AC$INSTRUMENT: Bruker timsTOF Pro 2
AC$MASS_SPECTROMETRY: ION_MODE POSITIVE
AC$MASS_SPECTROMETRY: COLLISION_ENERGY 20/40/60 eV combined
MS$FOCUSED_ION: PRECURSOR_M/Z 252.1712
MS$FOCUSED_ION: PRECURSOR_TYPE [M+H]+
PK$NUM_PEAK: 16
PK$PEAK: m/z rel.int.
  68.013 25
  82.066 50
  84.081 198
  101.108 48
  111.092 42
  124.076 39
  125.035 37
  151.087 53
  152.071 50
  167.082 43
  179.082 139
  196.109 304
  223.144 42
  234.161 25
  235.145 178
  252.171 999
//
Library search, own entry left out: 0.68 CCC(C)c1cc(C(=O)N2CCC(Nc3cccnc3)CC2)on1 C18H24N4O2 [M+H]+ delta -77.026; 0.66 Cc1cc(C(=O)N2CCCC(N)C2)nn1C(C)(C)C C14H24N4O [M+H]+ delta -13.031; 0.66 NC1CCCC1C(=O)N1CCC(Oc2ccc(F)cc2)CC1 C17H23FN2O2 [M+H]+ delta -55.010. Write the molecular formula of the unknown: C13H21N3O2. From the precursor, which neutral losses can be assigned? H3N (ammonia) to 235.145. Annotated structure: CCC(C)c1cc(C(=O)N2CCC(CN)C2)on1.
